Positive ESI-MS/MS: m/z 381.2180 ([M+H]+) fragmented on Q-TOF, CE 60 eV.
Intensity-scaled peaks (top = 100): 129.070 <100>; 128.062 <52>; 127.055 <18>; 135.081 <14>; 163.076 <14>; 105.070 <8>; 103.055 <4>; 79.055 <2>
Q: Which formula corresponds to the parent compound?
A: C23H28N2O3
Q: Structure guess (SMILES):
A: COc1ccc2c(c1)CC(C(=O)NCC1(N(C)C)Cc3ccccc3C1)CO2
